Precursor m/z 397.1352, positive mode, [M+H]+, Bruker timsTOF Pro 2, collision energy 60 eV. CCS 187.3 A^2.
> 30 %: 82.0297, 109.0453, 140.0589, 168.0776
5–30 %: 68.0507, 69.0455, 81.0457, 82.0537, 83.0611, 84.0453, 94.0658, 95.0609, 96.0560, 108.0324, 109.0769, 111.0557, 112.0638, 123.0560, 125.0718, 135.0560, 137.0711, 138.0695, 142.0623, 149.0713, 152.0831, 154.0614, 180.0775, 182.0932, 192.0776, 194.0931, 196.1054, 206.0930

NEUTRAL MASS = 396.1268
PRECURSOR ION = C17H22FN4O4S+
FRAGMENTS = 154.0614 C6H8N3O2+, 112.0638 C5H8N2O+, 111.0557 C5H7N2O+, 109.0453 C7H6F+, 96.0560 C4H6N3+, 95.0609 C5H7N2+, 83.0611 C4H7N2+, 82.0537 C4H6N2+
DIAGNOSTIC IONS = 109.0453 = fluorobenzyl
FORMULA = C17H21FN4O4S
RDBE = 9
GROUPS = sulfonamide, benzene ring, pyrrolidine, pyrimidine, aryl fluoride
SMILES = Cc1ccc(F)cc1S(=O)(=O)NC1CCN(c2cc(=O)n(C)c(=O)n2C)C1
